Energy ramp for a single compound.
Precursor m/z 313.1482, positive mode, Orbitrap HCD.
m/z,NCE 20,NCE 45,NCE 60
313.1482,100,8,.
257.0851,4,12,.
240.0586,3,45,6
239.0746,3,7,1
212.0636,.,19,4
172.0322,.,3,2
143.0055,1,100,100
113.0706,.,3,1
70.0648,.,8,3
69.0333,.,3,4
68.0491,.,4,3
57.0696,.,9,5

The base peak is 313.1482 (C16H23ClFN2O+) when the collision energy is low and 143.0055 (C7H5ClF+) when it is high.
How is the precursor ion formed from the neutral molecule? [M+H]+. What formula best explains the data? C16H22ClFN2O. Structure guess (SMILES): CC(C)(C)NC(=O)C1CCN(Cc2c(F)cccc2Cl)C1.
